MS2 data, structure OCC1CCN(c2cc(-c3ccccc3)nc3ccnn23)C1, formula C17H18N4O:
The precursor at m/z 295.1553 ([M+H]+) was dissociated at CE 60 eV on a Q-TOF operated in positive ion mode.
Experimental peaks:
strong (>30%): 223.0986 128.0500
medium (5-30%): 263.1292 196.0873 194.0716 169.0772 155.0616 140.0500 130.0649 115.0546 104.0496 103.0545 101.0386 77.0385
weak (<5%): 170.0734 91.0542
